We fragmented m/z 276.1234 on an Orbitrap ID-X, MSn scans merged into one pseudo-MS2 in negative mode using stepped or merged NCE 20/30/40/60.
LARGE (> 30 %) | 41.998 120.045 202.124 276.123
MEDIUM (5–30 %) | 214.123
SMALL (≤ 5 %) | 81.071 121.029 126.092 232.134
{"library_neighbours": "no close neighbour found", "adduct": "[M-H]-", "formula": "C15H19NO4", "precursor_ion": "C15H18NO4-", "diagnostic_ions": "41.998 = cyanate", "smiles": "O=C(O)c1ccc(C(=O)N2CCCC2CCCO)cc1"}
